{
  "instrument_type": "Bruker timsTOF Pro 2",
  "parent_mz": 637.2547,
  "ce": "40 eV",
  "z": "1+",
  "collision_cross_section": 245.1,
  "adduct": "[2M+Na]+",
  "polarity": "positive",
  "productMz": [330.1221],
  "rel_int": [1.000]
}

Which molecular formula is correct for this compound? C18H17N3O2. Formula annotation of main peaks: 330.1221 C18H17N3NaO2+.
